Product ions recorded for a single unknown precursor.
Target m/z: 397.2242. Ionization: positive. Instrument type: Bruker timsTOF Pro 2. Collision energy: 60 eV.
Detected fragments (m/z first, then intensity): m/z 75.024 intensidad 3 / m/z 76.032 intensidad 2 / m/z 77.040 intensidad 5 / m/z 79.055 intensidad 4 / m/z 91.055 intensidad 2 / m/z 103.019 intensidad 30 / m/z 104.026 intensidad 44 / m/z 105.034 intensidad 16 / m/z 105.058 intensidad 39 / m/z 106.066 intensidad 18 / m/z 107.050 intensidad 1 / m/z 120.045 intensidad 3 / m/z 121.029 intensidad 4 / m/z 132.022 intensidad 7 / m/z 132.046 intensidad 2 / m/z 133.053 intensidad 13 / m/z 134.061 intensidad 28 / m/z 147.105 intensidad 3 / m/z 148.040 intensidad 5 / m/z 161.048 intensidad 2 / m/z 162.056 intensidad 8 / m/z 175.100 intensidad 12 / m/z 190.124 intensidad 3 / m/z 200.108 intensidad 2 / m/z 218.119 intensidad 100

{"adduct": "[M+H]+", "formula": "C22H28N4O3", "smiles": "c1(C(=O)NCC(C)(C)C)ccc(C(=O)N2CCC3CCC32c2nnc(C)o2)cc1"}
